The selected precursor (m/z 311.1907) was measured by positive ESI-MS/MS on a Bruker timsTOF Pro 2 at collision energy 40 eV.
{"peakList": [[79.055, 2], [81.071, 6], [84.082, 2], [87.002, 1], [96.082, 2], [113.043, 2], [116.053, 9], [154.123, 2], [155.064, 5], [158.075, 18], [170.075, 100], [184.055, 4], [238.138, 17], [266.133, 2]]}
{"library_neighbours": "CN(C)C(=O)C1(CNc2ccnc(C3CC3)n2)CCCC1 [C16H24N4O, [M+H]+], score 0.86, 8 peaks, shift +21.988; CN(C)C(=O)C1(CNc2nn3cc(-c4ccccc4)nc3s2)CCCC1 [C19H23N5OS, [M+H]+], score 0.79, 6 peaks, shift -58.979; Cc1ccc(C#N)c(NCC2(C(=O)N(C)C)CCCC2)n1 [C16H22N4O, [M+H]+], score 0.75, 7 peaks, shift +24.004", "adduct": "[M+H]+", "neutral_mass": "310.1827", "formula": "C15H26N4OS", "precursor_ion": "C15H27N4OS+", "fragments": "238.138 C12H20N3S+; 170.075 C7H12N3S+; 158.075 C6H12N3S+; 155.064 C7H11N2S+; 81.071 C6H9+", "groups": "amide", "name": "1-{[(3-tert-butyl-1,2,4-thiadiazol-5-yl)amino]methyl}-N,N-dimethylcyclopentane-1-carboxamide", "smiles": "CN(C)C(=O)C1(CNc2nc(C(C)(C)C)ns2)CCCC1"}
